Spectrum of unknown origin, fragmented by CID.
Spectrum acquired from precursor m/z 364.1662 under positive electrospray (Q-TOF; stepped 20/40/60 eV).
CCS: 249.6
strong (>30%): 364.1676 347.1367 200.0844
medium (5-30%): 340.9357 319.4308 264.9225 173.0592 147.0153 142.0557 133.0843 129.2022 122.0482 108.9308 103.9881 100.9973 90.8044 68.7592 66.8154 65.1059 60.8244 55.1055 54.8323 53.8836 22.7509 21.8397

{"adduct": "[M+H]+", "neutral_mass": "363.1583", "precursor_ion": "C21H22N3O3+", "fragments": "347.1367 C21H19N2O3+, 173.0592 C11H9O2+", "neutral_losses": "H3N (ammonia) to 347.1367", "formula": "C21H21N3O3", "rdbe": "13", "groups": "amide, carbamate, benzene ring, indole", "smiles": "Cc1ccc2[nH]c(C(=O)NC(C)c3cccc(N4CCOC4=O)c3)cc2c1"}
